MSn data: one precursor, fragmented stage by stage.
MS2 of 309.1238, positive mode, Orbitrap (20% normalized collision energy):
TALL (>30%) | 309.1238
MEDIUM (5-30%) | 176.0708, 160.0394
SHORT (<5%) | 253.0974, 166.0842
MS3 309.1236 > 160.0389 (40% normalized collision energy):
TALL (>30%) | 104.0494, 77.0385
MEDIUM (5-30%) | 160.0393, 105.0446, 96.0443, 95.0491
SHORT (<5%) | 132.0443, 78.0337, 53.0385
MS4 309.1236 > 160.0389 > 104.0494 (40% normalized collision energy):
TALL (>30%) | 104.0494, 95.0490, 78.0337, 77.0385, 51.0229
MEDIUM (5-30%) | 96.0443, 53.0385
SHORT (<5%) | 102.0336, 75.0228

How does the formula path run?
C18H17N2O3+ -(C9H11NO)-> C9H6NO2+ -(C2O2)-> C7H6N+
adduct: [M+H]+
formula: C18H16N2O3
name: N-[4-(8-methyl-4-oxo-4H-3,1-benzoxazin-2-yl)phenyl]propanamide
smiles: CCC(=O)Nc1ccc(-c2nc3c(C)cccc3c(=O)o2)cc1
